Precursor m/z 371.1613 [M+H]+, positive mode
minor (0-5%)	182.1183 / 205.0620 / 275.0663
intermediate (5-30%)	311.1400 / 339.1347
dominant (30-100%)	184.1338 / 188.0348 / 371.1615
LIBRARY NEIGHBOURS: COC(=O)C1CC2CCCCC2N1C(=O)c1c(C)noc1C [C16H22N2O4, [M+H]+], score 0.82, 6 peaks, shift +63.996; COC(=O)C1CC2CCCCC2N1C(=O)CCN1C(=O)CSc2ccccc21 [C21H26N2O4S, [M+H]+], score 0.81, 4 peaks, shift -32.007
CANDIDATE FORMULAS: C13H22N8O3S (+1.3 ppm), C20H22N2O5 (+3.1 ppm), C11H24F5N4O2P (-4.5 ppm); 85 CHNOPSFCl formulas within 10 ppm
FORMULA: C20H22N2O5
PRECURSOR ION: C20H23N2O5+
GROUPS: ester, amide, methoxy, pyridine, pyrrolidine, furan
SMILES: COC(=O)C1CC2CCCCC2N1C(=O)c1ccc(-c2ccco2)[nH]c1=O
NAME: methyl 1-[6-(furan-2-yl)-2-oxo-1,2-dihydropyridine-3-carbonyl]-octahydro-1H-indole-2-carboxylate
INSTRUMENT: Bruker timsTOF Pro 2
COLLISION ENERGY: 20 eV
CCS: 187.9
